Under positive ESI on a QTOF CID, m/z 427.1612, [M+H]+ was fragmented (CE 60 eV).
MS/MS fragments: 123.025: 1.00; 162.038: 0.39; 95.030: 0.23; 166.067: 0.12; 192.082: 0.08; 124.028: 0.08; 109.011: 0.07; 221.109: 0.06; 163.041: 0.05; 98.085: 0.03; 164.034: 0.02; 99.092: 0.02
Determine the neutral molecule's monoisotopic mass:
426.1526
Composition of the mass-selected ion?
C22H24FN4O2S+
Peak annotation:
221.109 C12H14FN2O+, 192.082 C11H11FNO+, 166.067 C9H9FNO+, 123.025 C7H4FO+, 98.085 C5H10N2+, 95.030 C6H4F+
Peak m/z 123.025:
C7H4FO+
The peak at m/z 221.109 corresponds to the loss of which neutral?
C10H10N2OS
Elemental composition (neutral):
C22H23FN4O2S
Double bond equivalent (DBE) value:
13
What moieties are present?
amide, tertiary amine, benzene ring, piperazine, thiazole, aryl fluoride
Q: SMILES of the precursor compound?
O=C(CN1CCN(C(=O)c2cccc(F)c2)CC1)NCCc1nc2ccccc2s1
